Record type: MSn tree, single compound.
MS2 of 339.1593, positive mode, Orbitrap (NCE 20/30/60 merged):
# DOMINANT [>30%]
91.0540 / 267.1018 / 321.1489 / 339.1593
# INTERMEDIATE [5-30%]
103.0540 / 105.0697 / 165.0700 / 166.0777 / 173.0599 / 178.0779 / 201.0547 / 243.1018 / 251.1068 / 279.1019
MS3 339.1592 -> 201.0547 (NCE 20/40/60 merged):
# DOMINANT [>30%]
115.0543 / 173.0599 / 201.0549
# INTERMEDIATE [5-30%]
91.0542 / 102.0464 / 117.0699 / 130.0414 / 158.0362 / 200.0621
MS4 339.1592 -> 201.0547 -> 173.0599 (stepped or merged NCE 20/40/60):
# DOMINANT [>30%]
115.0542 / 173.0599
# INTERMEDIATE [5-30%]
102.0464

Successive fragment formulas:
C21H23O4+ -(C9H14O)-> C12H9O3+ -(CO)-> C11H9O2+
Question: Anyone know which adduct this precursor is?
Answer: [M+H-H2O]+
Question: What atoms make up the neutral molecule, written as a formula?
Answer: C21H24O5
Question: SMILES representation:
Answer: COc1cc(CCc2ccccc2)c(C(=O)O)c2c1CC(C(C)(C)O)O2
